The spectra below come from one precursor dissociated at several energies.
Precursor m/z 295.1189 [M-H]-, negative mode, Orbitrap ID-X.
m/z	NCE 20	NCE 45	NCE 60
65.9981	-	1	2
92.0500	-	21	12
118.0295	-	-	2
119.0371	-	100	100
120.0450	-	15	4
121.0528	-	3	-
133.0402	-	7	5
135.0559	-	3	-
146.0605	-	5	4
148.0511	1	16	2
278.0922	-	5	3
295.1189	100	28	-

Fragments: 148.0511 C7H6N3O-; 120.0450 C7H6NO-; 92.0500 C6H6N-
Formula: C16H16N4O2
Smiles: Cc1cc(N=Nc2ccc3c(c2)CCC(=O)N3)c(N)cc1O
